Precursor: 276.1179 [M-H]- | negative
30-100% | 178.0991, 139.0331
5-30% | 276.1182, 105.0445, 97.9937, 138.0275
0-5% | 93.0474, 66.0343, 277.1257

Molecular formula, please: C14H19N3OS. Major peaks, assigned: 139.0331 C6H7N2S-, 138.0275 C6H6N2S-, 105.0445 C6H5N2-, 97.9937 C3H2N2S-, 66.0343 C4H4N-. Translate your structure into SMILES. O=C(Nc1nc(C2CC2)cs1)C1CC12CCNCC2. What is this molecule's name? N-(4-cyclopropyl-1,3-thiazol-2-yl)-6-azaspiro[2.5]octane-1-carboxamide. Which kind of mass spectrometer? Bruker timsTOF Pro 2. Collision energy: 40 eV. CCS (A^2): 172.5.
